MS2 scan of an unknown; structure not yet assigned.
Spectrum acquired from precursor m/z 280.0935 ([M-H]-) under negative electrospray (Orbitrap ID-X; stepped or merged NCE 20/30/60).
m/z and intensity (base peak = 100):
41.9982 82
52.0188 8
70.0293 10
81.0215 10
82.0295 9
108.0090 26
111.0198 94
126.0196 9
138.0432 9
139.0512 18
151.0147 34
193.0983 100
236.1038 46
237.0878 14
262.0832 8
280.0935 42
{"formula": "C12H15N3O5", "smiles": "O=C(O)CN(CC1CC1)C(=O)Cn1ccc(=O)[nH]c1=O"}
